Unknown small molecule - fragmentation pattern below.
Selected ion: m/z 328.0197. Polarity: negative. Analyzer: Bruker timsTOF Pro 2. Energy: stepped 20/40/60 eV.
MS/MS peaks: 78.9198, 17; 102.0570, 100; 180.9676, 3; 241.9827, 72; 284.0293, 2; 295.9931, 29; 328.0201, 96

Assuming [M-H]-, what neutral mass results? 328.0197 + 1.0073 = 329.0270 Da.
The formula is C13H16BrNO4 (+2.1 ppm, RDBE 6).
Candidate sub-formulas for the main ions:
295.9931 C12H11BrNO3-, loss of methanol (CH4O)
241.9827 C9H9BrNO2-, loss of C4H6O2
102.0570 C4H8NO2-, loss of C9H7BrO2
78.9198 Br-, loss of C13H15NO4; bromide
Formula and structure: C13H16BrNO4; COCCC(=O)NC(CC(=O)O)c1ccc(Br)cc1
